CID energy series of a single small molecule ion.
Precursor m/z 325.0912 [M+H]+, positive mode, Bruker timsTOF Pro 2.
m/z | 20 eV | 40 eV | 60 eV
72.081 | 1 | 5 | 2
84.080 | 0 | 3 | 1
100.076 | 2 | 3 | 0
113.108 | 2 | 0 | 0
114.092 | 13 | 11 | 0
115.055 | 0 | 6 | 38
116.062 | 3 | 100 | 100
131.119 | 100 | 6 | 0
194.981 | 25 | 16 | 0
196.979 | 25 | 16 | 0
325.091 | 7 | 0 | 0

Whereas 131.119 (C6H15N2O+) is the most intense fragment under gentle conditions, 116.062 (C9H8+) prevails under harsh ones.
Question: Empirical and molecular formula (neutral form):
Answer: C15H21BrN2O
Question: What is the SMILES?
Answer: C(=O)(NC)C(C)(C)CNC1CCc2c(Br)cccc21
